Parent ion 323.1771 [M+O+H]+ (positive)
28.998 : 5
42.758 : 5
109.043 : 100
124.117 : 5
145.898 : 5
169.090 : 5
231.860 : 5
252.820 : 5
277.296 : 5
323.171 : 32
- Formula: C17H23FN2O2
- Annotated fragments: 109.043 C7H6F+
- Compound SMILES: O=C(NCC1CCCO1)C1CCCN1Cc1ccc(F)cc1
- MS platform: Bruker timsTOF Pro 2
- Which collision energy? stepped 20/40/60 eV
- Collision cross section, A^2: 180.8
